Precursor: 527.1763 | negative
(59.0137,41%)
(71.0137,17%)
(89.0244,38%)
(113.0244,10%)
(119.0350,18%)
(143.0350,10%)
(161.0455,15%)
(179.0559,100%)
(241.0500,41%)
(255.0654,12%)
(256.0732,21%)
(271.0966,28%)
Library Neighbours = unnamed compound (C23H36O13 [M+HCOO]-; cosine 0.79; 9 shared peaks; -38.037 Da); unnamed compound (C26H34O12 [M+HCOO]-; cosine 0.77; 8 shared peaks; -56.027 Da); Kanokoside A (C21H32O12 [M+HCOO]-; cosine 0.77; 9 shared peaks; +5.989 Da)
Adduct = [M+HCOO]-
Candidate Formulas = C22H32Cl2N6S (-1.1 ppm), C23H30O11 (-1.5 ppm), C15H28ClF5N8S (+3.0 ppm), C13H30F3N8O4PS (-4.0 ppm), C13H24F6N10OS (+4.5 ppm); 163 CHNOPSFCl formulas within 5 ppm
Formula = C23H30O11
Fragments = 271.0966 C16H15O4-; 256.0732 C15H12O4-; 179.0559 C6H11O6-; 89.0244 C3H5O3-; 59.0137 C2H3O2-
Rdbe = 9
Class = Stilbenes / Stilbene glycosides
Groups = phenol; alcohol; methoxy; glycoside; benzene ring
Smiles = COc1cc(C(CO)C(OC2OC(CO)C(O)C(O)C2O)c2ccc(O)c(OC)c2)ccc1O
Instrument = Orbitrap ID-X
Collision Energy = merged NCE 15/20/60
